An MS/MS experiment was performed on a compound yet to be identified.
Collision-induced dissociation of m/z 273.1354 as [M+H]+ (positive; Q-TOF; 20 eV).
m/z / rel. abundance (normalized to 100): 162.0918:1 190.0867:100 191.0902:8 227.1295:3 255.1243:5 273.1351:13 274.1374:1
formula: C14H16N4O2
rdbe: 9
groups: carboxylic acid; tertiary amine; benzene ring
smiles: C1c2ccccc2C(C(=O)O)CN1Cc1ncnn1C
